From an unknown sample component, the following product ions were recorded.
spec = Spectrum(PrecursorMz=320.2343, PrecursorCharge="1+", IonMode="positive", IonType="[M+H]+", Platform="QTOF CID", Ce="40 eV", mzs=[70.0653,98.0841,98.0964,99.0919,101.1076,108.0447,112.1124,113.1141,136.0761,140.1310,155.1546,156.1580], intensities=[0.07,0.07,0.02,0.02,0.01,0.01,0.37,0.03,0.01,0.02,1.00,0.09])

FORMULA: C18H29N3O2
NAME: N-(4-ethoxyphenyl)-3-methyl-2-(4-methylpiperazin-1-yl)butanamide
SMILES: CCOc1ccc(NC(=O)C(C(C)C)N2CCN(C)CC2)cc1
